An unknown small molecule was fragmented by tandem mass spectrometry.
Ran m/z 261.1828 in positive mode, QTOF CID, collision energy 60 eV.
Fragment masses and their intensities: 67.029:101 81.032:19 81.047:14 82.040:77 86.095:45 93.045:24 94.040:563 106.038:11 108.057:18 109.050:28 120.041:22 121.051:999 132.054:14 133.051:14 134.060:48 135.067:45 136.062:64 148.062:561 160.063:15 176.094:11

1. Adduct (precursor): [M+H]+
2. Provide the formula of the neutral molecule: C13H20N6
3. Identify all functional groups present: tertiary amine, aniline nitrogen
4. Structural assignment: CCN1CCCN(c2nccn3cnnc23)C(C)C1
